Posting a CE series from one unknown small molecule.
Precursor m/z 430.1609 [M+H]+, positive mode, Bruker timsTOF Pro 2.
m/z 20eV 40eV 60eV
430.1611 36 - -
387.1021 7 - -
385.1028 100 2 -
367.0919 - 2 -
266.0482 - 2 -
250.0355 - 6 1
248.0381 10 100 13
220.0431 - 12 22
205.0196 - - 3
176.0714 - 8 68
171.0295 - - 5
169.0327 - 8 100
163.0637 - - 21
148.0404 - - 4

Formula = C22H24FN3O3S
Smiles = c1(C(CNC(=O)c2csc(-c3ccc(OC)c(OC)c3)n2)N(C)C)cccc(F)c1
